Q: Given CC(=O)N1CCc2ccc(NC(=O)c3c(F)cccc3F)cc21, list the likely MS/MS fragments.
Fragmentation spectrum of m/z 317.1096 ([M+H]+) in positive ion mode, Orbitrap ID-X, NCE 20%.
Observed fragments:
136.0752 2
203.0811 2
275.0991 25
299.0989 4
317.1092 100
